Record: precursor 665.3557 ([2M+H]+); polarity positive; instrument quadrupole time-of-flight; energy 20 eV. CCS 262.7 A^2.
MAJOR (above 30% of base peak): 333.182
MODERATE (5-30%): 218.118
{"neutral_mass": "332.1736", "formula": "C18H24N2O4", "groups": "lactone; amide; benzene ring", "name": "2-[(4-tert-butylphenyl)formamido]-N-(5-methyl-2-oxooxolan-3-yl)acetamide", "smiles": "O=C(CNC(=O)c1ccc(C(C)(C)C)cc1)NC1CC(C)OC1=O"}
